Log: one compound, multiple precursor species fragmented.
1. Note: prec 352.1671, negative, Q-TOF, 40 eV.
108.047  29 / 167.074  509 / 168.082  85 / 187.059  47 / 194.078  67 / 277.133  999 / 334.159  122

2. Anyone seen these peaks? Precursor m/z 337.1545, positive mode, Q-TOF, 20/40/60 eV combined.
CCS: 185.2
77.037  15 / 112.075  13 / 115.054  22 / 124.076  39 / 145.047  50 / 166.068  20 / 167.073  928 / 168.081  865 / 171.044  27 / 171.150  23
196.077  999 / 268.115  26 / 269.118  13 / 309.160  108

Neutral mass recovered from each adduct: 353.1744 from 352.1671 as [M-H]-; 353.1738 from 337.1545 as [M+H-NH3]+.
Question: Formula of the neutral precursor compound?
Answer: C20H23N3O3
Question: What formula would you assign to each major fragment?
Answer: from the [M-H]- precursor, 334.159 C20H20N3O2-, 168.082 C12H10N-, 167.074 C12H9N-
Question: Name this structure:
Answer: 2-(methoxymethyl)-1-[3-(phenylamino)benzoyl]pyrrolidine-2-carboxamide
Question: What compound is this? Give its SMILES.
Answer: C1(COC)(C(N)=O)CCCN1C(=O)c1cccc(Nc2ccccc2)c1
